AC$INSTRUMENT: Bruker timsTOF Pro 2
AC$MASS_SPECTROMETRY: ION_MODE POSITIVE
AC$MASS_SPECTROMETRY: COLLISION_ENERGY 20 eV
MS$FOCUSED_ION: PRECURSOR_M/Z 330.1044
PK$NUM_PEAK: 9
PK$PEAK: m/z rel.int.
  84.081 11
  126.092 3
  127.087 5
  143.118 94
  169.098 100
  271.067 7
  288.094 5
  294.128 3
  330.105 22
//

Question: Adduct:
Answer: [M+H]+
Question: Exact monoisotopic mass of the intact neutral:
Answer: 329.0965
Question: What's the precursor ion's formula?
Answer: C14H21ClN3O2S+
Question: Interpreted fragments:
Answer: 288.094 C12H19ClN3OS+, 271.067 C12H16ClN2OS+, 169.098 C8H13N2O2+, 143.118 C7H15N2O+, 84.081 C5H10N+
Question: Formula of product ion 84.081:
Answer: C5H10N+
Question: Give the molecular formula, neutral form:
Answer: C14H20ClN3O2S
Question: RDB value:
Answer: 6
Question: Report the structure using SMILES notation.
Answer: CC(=O)NC1CCCN(C(=O)NCCc2ccc(Cl)s2)C1
